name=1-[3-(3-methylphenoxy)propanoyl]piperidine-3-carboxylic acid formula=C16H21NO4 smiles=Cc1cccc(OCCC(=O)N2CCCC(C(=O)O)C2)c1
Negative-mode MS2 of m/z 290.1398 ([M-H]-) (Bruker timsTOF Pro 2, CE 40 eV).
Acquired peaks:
strong (>30%): 107.0499
medium (5-30%): 138.0919 182.0829
CCS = 170.9
